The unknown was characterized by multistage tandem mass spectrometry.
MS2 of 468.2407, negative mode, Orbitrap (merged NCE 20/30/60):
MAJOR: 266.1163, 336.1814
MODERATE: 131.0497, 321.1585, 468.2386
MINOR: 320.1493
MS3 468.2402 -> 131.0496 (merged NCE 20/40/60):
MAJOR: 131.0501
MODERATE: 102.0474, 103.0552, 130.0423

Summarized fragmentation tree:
C28H30N5O2- -(C19H23N5O)-> C9H7O-
ADDUCT	[M-H]-
FORMULA	C28H31N5O2
CLASS	Organoheterocyclic compounds / Pyrrolopyrimidines
SMILES	CC1(C)C(=O)N(C2CCc3c(O)cccc32)c2nc(Nc3cccc(CN4CCCC4)c3)ncc21
